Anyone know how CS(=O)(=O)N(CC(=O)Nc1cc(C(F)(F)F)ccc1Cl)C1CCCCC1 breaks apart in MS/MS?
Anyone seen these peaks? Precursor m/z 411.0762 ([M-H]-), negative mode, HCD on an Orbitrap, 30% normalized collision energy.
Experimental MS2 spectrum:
78.9853(0.15) "CH3O2S-"
152.1073(0.03)
193.9981(0.21) "C7H4ClF3N-"
216.0689(0.50) "C9H14NO3S-"
331.0822(0.03) "C15H15ClF3N2O-"
333.0978(1.00) "C15H17ClF3N2O-"
411.0757(0.08) "C16H19ClF3N2O3S-"
